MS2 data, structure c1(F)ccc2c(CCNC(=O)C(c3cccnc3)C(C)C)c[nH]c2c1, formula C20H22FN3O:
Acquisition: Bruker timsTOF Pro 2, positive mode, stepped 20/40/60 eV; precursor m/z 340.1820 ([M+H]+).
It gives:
≤ 5 %: 115.0555; 118.0658; 135.0589; 161.0643 [C10H8FN+]; 163.0752
5–30 %: 92.0507; 106.0661; 120.0453 [C7H6NO+]; 120.0816; 134.0974; 179.1186 [C10H15N2O+]
> 30 %: 162.0767; 340.1824 [C20H23FN3O+]
CCS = 174.1
